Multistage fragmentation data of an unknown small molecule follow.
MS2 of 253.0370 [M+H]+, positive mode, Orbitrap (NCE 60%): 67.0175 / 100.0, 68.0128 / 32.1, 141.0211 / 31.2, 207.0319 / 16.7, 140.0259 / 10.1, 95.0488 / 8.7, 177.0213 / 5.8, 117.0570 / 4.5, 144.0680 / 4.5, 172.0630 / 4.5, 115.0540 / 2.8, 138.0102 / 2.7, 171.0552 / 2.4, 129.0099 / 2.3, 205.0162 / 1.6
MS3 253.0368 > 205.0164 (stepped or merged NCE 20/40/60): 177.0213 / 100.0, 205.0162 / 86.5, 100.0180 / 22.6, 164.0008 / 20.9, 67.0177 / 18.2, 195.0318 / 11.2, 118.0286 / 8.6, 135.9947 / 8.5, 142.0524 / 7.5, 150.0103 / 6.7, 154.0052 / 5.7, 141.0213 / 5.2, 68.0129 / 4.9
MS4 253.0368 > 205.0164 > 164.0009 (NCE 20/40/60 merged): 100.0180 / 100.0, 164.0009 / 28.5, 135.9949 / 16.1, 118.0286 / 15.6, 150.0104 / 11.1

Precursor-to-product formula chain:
C11H10ClN2O3+ -(CH4O2)-> C10H6ClN2O+
1. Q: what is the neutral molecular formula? C11H9ClN2O3
2. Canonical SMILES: O=C(O)CC1=NN(c2cccc(Cl)c2)C(=O)C1
